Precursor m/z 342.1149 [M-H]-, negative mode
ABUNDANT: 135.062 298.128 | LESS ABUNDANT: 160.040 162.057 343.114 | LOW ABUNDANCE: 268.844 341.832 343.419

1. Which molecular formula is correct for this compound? C19H18FNO4
2. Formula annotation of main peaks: 298.128 C18H17FNO2-, 160.040 C9H6NO2-, 135.062 C9H8F-
3. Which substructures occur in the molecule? carboxylic acid, amide, methoxy, benzene ring, aryl fluoride
4. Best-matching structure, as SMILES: COc1cc(CNC(=O)C2(c3cccc(F)c3)CC2)ccc1C(=O)O
5. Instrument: Bruker timsTOF Pro 2
6. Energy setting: 20 eV
7. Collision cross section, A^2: 200.6
